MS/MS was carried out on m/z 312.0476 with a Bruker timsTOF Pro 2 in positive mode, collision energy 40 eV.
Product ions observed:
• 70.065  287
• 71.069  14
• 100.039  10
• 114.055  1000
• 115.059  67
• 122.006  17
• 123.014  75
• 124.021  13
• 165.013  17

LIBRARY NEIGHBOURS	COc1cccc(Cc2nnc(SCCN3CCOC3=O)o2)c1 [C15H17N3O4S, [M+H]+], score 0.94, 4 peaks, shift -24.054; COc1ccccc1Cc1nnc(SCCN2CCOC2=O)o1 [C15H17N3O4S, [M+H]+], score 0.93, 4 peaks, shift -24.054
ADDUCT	[M+H]+
FORMULA	C12H13N3O3S2
FRAGMENTS	114.055 C5H8NO2+; 70.065 C4H8N+
RDBE	8
SMILES	Cc1ccsc1-c1nnc(SCCN2CCOC2=O)o1
